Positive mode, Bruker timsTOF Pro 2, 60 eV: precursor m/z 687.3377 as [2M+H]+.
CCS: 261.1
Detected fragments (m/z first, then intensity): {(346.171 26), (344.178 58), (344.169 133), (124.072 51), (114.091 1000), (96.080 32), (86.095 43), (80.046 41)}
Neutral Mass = 343.1644
Precursor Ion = C34H43N10O6+
Fragments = 114.091 C6H12NO+; 96.080 C6H10N+; 86.095 C5H12N+
Formula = C17H21N5O3
Rdbe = 10
Groups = tertiary amine, urea, benzene ring, morpholine
Smiles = CC1CN(C)CC(c2nc(-c3cccc(N4CCNC4=O)c3)no2)O1
